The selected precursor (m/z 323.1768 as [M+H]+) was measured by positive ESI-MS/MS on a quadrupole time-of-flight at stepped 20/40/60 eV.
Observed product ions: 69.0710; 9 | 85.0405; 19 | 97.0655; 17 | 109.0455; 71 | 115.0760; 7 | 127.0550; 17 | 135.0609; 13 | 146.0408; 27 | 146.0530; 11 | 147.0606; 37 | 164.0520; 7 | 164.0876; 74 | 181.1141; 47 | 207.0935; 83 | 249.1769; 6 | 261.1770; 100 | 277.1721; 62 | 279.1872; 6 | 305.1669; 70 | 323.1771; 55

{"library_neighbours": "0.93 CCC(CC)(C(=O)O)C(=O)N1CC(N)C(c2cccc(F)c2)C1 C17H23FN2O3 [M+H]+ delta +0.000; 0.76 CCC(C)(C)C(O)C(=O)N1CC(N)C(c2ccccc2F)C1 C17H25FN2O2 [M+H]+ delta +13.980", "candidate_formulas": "C17H23FN2O3 (+0.8 ppm), C19H27ClO2 (-1.3 ppm), C14H27FN2O3S (-9.7 ppm); 27 CHNOPSFCl formulas within 10 ppm", "formula": "C17H23FN2O3", "fragments": "261.1770 C16H22FN2+, 207.0935 C11H12FN2O+, 164.0876 C10H11FN+", "diagnostic_ions": "109.0455 = fluorobenzyl", "smiles": "CCC(CC)(C(=O)O)C(=O)N1CC(N)C(c2ccccc2F)C1"}
